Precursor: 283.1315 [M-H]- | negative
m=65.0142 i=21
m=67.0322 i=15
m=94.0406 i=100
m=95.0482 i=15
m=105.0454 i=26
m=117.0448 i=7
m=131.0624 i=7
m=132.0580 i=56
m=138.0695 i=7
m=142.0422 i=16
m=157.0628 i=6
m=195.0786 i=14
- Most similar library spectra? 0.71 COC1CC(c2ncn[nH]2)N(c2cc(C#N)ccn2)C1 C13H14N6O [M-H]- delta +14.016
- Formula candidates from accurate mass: C14H16N6O (+0.8 ppm), C10H24N2O5S (-6.4 ppm), C9H22FN4O3P (-9.1 ppm); 25 CHNOPSFCl formulas within 10 ppm
- Based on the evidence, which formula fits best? C14H16N6O
- What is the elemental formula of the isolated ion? C14H15N6O-
- Assigned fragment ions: 142.0422 C8H4N3-; 132.0580 C7H6N3-; 105.0454 C6H5N2-; 94.0406 C4H4N3-; 65.0142 C3HN2-
- List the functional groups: methoxy; nitrile; pyridine; pyrrolidine
- Annotated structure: COC1CN(c2nccc(C)c2C#N)CC1c1c[nH]nn1
- Instrument: Bruker timsTOF Pro 2
- Which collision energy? 60 eV
- Collision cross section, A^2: 174.3
